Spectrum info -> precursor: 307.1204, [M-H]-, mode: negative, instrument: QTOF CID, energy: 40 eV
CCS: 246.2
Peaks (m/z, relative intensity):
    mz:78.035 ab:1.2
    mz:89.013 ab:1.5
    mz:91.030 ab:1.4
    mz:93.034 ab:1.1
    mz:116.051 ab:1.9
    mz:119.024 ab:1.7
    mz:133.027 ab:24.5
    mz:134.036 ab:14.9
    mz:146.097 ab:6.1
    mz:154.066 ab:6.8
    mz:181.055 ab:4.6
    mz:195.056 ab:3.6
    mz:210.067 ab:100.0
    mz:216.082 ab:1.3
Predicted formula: C17H16N4O2. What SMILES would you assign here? O=C(c1cccn2c(=O)[nH]nc12)N(CC1CC1)c1ccccc1. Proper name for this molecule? N-(cyclopropylmethyl)-3-oxo-N-phenyl-2H,3H-[1,2,4]triazolo[4,3-a]pyridine-8-carboxamide.
